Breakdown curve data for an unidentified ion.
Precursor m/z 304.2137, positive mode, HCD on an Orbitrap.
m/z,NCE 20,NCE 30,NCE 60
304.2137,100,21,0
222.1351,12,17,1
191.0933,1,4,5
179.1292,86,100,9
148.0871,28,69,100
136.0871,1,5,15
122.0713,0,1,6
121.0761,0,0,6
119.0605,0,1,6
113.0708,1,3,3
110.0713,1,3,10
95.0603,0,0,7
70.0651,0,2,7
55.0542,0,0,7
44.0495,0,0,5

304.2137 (C16H26N5O+) is most intense at low collision energy but is overtaken by 148.0871 (C8H10N3+) at high collision energy.
adduct: [M+H]+
fragments: 222.1351 C10H16N5O+; 179.1292 C9H15N4+; 148.0871 C8H10N3+; 136.0871 C7H10N3+
formula: C16H25N5O
smiles: Cc1ccc(N2CC(N(C)C(=O)NC3CCCCC3)C2)nn1
